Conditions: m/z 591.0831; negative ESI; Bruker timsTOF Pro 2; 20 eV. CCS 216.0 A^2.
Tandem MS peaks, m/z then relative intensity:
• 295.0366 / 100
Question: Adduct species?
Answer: [2M-H]-
Question: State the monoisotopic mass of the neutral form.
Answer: 296.0442
Question: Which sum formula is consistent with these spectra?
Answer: C10H11F3N2O3S
